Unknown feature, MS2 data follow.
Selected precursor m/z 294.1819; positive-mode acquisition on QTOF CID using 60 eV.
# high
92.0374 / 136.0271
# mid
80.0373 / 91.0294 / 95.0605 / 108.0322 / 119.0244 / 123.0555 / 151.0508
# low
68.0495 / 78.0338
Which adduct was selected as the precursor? [M+H]+. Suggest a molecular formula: C15H23N3O3. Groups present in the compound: methoxy; urea; pyridine. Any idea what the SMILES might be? COc1ncccc1NC(=O)N1CCCOC(C(C)C)C1. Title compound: N-(2-methoxypyridin-3-yl)-2-(propan-2-yl)-1,4-oxazepane-4-carboxamide.
